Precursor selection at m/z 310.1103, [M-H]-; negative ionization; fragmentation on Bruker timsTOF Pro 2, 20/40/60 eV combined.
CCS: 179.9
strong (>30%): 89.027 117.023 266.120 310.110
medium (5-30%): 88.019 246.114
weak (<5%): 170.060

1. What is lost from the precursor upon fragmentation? CO2 (carbon dioxide) to 266.120
2. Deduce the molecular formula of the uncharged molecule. C15H18FNO5
3. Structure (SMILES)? COCC1(NC(=O)c2ccc(C(=O)O)cc2F)CCOCC1
